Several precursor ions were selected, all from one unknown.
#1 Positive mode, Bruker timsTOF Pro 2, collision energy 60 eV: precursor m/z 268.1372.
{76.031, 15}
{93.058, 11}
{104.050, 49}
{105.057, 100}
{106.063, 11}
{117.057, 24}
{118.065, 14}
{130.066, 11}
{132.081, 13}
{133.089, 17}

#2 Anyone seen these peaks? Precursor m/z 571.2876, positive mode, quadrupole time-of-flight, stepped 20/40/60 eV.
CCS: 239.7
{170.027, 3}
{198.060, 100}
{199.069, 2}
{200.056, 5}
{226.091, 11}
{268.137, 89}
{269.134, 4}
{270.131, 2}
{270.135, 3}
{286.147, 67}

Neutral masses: 285.1405 from 268.1372 as [M+H-H2O]+; 285.1402 from 571.2876 as [2M+H]+.
Neutral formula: C14H23NO3S. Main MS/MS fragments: from the [M+H-H2O]+ precursor, 133.089 C9H11N+; 118.065 C8H8N+; 105.057 C7H7N+; 104.050 C7H6N+; 76.031 C6H4+. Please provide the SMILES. c1(S(=O)(=O)CC)ccc(NCC(C)(O)C(C)C)cc1. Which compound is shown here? 1-{[4-(ethanesulfonyl)phenyl]amino}-2,3-dimethylbutan-2-ol.
